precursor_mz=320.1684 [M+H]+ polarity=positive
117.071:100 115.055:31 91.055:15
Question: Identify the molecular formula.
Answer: C18H25NO2S
Question: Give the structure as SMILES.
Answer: CC1CCN(C(=O)C(C)S(=O)CC=Cc2ccccc2)CC1
Question: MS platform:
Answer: Bruker timsTOF Pro 2
Question: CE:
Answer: 20/40/60 eV combined
Question: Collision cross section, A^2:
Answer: 170.3
